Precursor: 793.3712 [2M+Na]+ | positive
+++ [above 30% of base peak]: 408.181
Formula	C20H24FN5O2
Instrument	Bruker timsTOF Pro 2
Collision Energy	20 eV
Ccs	275.5
